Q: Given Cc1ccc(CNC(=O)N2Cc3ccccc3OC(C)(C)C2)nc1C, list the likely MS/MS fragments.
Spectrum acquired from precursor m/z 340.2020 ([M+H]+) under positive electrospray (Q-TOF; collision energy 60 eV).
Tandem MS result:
LARGE (over 30%): m/z 77.039 [C6H5+] 107.050 [C7H7O+] 120.081 [C8H10N+]
MEDIUM (5 to 30%): m/z 79.054 [C6H7+] 91.054 [C7H7+] 93.070 [C7H9+]
SMALL (up to 5%): m/z 103.055 [C8H7+] 163.039
